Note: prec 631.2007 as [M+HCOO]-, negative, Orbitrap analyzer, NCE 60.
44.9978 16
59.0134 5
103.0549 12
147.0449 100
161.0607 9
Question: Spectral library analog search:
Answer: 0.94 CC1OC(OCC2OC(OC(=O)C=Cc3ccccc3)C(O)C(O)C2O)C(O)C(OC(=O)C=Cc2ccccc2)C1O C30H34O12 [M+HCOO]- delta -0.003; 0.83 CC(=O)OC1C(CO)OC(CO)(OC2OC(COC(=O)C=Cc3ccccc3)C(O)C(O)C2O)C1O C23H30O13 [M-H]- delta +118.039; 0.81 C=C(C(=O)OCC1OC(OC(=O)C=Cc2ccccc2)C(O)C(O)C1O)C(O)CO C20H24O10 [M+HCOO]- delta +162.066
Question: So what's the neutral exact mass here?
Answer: 586.2050
Question: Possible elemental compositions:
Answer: C25H33F6N2O5P (-1.1 ppm), C18H34N8O12S (+1.4 ppm), C32H31ClF4N2O2 (+2.5 ppm), C30H34O12 (-4.3 ppm), C18H32ClF5N8O6 (-4.9 ppm); 354 CHNOPSFCl formulas within 5 ppm
Question: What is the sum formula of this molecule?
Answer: C30H34O12
Question: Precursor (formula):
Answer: C31H35O14-
Question: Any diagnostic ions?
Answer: 59.0134 = acetate or sugar cross-ring ion
Question: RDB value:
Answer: 14
Question: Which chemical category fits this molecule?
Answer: Cinnamic acid esters
Question: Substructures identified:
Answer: ester; alcohol; glycoside; benzene ring
Question: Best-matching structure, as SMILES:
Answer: CC1OC(OCC2OC(OC(=O)C=Cc3ccccc3)C(O)C(O)C2O)C(OC(=O)C=Cc2ccccc2)C(O)C1O
